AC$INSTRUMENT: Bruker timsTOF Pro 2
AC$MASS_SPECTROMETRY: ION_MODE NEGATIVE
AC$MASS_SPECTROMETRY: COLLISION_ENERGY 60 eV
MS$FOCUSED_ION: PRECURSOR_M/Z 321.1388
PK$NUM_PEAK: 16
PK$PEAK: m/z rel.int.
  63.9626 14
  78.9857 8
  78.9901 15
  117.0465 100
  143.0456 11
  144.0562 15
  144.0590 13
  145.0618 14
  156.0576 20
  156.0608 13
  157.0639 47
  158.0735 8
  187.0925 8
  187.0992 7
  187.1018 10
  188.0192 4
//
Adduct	[M-H]-
Formula	C15H22N4O2S
Smiles	CCS(=O)(=O)CC(C)N(C)Cc1nc(N)c2ccccc2n1
